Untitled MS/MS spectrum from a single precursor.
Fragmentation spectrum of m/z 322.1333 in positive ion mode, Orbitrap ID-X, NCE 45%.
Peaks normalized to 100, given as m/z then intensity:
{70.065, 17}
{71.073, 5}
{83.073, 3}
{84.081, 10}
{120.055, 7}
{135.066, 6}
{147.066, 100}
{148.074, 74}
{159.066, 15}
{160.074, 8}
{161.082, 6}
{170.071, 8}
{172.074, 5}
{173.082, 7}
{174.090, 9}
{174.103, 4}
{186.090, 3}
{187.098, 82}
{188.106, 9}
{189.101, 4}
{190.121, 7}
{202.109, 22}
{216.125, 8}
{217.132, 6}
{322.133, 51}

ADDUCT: [M+H]+
FORMULA: C14H19N5O2S
SMILES: n1cnc2[nH]ccc2c1N1CCC(N(C)S(=O)(=O)C2CC2)C1
